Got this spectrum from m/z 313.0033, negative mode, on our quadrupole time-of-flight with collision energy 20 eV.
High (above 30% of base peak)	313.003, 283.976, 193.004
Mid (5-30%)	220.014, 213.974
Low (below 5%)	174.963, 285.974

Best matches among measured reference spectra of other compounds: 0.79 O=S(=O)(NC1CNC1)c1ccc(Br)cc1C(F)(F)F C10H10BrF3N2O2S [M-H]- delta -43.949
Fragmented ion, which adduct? [M-H]-
Suggest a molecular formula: C10H10ClF3N2O2S
Identify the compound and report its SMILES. O=S(=O)(NC1CNC1)c1ccc(Cl)cc1C(F)(F)F
